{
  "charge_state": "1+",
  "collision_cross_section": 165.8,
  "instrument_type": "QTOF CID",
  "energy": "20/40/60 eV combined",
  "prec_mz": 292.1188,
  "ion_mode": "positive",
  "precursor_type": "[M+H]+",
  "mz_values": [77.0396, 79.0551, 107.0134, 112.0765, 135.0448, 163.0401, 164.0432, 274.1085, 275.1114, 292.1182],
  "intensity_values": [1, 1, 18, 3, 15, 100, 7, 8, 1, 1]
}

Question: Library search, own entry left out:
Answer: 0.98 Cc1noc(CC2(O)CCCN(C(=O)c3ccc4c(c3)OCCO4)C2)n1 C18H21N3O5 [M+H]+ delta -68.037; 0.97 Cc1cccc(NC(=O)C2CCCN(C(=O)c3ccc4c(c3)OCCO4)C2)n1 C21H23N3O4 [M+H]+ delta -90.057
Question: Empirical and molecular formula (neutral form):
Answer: C15H17NO5
Question: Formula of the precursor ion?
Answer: C15H18NO5+
Question: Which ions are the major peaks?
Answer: 274.1085 C15H16NO4+, 163.0401 C9H7O3+, 135.0448 C8H7O2+, 107.0134 C6H3O2+
Question: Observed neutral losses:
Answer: H2O (water) to 274.1085
Question: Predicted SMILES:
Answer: O=C(NC1CCCC1C(=O)O)c1ccc2c(c1)OCCO2
